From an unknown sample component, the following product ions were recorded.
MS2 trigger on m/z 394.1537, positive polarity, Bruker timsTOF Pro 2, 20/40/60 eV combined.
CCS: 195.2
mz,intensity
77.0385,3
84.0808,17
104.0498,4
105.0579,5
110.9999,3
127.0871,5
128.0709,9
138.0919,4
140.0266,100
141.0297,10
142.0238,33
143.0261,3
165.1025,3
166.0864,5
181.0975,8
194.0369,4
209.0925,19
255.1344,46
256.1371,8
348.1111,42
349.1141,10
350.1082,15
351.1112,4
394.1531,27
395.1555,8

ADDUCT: [M+H]+
FORMULA: C19H24ClN3O4
SMILES: C1CCN(C(=O)C2CC(=O)N(c3ccc(Cl)cc3)C2)CC1NC(=O)OCC
NAME: ethyl N-{1-[1-(4-chlorophenyl)-5-oxopyrrolidine-3-carbonyl]piperidin-3-yl}carbamate
